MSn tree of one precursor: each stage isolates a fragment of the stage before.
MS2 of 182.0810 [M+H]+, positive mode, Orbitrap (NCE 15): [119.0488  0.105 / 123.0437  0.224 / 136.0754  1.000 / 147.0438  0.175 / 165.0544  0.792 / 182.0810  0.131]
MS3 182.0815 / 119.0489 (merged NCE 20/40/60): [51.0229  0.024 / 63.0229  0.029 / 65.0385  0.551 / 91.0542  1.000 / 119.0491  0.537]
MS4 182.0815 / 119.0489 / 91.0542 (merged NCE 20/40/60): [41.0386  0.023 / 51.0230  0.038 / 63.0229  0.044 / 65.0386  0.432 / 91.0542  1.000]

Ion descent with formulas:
C9H12NO3+, minus CH5NO2 gives C8H7O+, minus CO gives C7H7+
1. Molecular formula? C9H11NO3
2. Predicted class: Organic acids and derivatives > Carboxylic acids and derivatives > Amino acids, peptides, and analogues
3. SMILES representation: NC(Cc1ccc(O)cc1)C(=O)O
4. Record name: L-tyrosine
